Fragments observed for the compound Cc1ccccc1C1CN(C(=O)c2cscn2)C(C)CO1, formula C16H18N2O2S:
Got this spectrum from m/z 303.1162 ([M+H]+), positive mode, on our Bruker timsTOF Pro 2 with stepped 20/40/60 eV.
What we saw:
Peak m/z,I %,label
83.990,20,C3H2NS+
91.054,5,C7H7+
105.070,4,C8H9+
111.002,20,C4H3N2S+
111.986,100,C4H2NOS+
115.055,7,C9H7+
117.066,11,
130.067,5,C9H8N+
142.078,7,C11H10+
169.044,66,C7H9N2OS+
170.028,4,C7H8NO2S+
174.129,19,C12H16N+
227.065,4,C13H11N2S+
245.075,8,C13H13N2OS+
303.117,23,C16H19N2O2S+
Ion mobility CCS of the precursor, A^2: 169.2
